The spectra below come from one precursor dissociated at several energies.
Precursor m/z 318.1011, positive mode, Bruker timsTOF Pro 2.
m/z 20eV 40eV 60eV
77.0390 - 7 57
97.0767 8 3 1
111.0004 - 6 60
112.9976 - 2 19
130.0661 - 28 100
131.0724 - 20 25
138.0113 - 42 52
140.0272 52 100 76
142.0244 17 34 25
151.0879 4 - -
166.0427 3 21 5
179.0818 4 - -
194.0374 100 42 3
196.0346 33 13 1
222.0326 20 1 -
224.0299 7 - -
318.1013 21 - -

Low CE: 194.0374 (C10H9ClNO+) most intense. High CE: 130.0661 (C9H8N+) most intense.
Question: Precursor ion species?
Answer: [M+H-CH3OH]+
Question: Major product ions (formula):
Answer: 194.0374 C10H9ClNO+; 166.0427 C9H9ClN+; 140.0272 C7H7ClN+; 138.0113 C7H5ClN+; 130.0661 C9H8N+; 111.0004 C6H4Cl+; 77.0390 C6H5+
Question: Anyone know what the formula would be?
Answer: C17H20ClN3O3
Question: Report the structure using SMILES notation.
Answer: CCC(C)(OC)c1noc(C2CC(=O)N(c3ccccc3Cl)C2)n1
